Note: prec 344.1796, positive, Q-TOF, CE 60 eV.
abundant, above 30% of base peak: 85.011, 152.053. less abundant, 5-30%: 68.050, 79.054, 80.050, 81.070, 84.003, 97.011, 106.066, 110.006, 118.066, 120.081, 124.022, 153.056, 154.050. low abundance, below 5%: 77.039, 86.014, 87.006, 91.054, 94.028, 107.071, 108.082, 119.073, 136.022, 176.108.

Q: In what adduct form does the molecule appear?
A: [M+H]+
Q: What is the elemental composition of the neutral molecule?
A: C19H25N3OS
Q: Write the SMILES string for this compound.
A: CC(NC(=O)C1CCC(n2cccc2)CC1)c1csc(C2CC2)n1
Q: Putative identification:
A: N-[1-(2-cyclopropyl-1,3-thiazol-4-yl)ethyl]-4-(1H-pyrrol-1-yl)cyclohexane-1-carboxamide
